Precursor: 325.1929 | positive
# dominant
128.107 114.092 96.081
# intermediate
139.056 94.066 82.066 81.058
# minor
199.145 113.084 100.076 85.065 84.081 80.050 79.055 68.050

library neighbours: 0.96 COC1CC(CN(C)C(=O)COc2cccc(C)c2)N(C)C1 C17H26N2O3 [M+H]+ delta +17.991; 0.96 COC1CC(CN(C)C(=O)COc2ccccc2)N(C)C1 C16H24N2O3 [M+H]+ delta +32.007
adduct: [M+H]+
formula: C17H25FN2O3
smiles: COC1CC(CN(C)C(=O)COc2cc(C)ccc2F)N(C)C1
instrument: Bruker timsTOF Pro 2
collision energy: 40 eV
